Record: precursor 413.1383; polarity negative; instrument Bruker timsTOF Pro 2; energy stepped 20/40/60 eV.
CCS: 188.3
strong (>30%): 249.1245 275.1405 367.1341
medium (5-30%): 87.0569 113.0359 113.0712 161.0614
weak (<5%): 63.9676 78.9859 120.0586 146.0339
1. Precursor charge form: [M+HCOO]-
2. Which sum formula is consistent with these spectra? C17H24N2O5S
3. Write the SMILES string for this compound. O=S1(=O)CCN(C(=O)C(C)NC(=O)Cc2cc(C)ccc2OC)CC1
